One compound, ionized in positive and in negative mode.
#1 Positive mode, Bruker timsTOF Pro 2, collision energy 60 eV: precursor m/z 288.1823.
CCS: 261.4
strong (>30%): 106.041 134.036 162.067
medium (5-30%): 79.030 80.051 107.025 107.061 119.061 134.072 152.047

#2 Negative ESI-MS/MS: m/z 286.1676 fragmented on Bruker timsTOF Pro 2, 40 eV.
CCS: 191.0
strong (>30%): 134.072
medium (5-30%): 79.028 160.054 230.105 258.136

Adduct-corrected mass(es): 287.1750 from 288.1823 as [M+H]+; 287.1749 from 286.1676 as [M-H]-.
Question: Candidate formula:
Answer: C15H21N5O
Question: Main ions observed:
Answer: from the [M+H]+ precursor, 162.067 C8H8N3O+; 134.036 C6H4N3O+; 107.061 C6H7N2+; 106.041 C5H4N3+; 79.030 C4H3N2+
Question: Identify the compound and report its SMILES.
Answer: c1(C2CC2)ncc(NC(=O)N2CCN(C3CC3)CC2)cn1
Question: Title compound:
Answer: 4-cyclopropyl-N-(2-cyclopropylpyrimidin-5-yl)piperazine-1-carboxamide
